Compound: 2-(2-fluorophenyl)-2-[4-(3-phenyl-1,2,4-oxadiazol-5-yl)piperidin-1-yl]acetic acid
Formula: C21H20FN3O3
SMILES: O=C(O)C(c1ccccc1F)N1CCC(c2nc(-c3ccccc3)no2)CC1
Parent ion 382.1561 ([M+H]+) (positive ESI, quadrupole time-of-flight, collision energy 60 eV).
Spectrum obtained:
77.0391 32.4 <C6H5+>; 82.0655 11.6 <C5H8N+>; 84.0814 10.5 <C5H10N+>; 97.0452 100.0 <C6H6F+>; 109.0453 14.4 <C7H6F+>; 112.0761 7.6 <C6H10NO+>; 125.0401 58.2 <C7H6FO+>; 190.1032 7.2 <C12H13FN+>
Collision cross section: 186.1
